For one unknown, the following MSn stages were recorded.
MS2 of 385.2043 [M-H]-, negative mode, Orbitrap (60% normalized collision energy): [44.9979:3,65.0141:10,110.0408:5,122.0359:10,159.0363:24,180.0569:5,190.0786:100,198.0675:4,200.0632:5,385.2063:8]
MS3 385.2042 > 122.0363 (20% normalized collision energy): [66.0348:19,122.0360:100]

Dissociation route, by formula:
C21H26FN4O2- -(C16H22FNO)-> C5H4N3O-
{"formula": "C21H27FN4O2", "smiles": "c1c(C)nn(-c2ccc(F)cc2)c1NC(=O)CNC1CCCC12CCOCC2"}
